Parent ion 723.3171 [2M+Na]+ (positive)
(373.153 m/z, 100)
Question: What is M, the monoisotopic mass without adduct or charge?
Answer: 350.1630
Question: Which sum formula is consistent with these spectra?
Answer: C21H22N2O3
Question: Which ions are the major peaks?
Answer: 373.153 C21H22N2NaO3+
Question: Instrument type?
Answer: Bruker timsTOF Pro 2
Question: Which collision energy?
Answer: stepped 20/40/60 eV
Question: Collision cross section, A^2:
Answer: 273.3
